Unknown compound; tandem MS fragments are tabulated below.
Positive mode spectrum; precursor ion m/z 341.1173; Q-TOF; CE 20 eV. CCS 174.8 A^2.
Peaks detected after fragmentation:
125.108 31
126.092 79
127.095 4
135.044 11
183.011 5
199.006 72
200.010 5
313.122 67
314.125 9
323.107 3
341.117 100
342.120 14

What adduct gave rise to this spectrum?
[M+H]+
What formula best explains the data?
C15H20N2O5S
Structural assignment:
CN1CCN(S(=O)(=O)c2ccc3c(c2)OCCO3)C(C)(C)C1=O
